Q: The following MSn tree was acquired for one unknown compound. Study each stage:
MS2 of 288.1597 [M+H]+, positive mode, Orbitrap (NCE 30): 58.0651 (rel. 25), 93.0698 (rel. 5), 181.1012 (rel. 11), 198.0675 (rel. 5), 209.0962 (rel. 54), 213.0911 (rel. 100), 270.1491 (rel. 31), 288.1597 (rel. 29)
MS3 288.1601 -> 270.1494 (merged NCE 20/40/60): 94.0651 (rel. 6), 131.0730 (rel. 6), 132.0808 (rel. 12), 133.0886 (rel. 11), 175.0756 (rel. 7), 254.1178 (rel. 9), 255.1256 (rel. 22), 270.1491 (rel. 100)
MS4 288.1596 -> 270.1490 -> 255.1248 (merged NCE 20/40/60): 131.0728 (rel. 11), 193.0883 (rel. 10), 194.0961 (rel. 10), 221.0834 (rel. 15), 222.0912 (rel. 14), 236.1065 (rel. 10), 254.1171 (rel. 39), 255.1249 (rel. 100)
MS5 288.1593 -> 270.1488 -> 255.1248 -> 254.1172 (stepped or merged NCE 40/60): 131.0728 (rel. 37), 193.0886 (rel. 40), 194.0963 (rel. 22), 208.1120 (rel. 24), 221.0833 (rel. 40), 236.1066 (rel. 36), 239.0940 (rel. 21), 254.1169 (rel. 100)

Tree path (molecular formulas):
C17H22NO3+ -(H2O)-> C17H20NO2+ -(CH3)-> C16H17NO2+ -(H)-> C16H16NO2+
formula	C17H21NO3
name	Epigalantamine
smiles	COc1ccc2c3c1OC1CC(O)C=CC31CCN(C)C2
